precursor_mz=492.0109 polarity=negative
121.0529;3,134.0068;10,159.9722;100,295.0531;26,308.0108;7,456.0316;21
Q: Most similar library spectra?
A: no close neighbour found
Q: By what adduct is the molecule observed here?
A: [M+Cl]-
Q: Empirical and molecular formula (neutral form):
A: C22H17Cl2N3O2S
Q: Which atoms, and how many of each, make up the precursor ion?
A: C22H17Cl3N3O2S-
Q: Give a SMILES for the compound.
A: Cc1cc(OCc2nc3ccccc3s2)ccc1NC(=O)Nc1ccc(Cl)c(Cl)c1
Q: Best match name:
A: diflapolin
Q: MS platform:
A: Orbitrap ID-X
Q: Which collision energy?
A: NCE 20
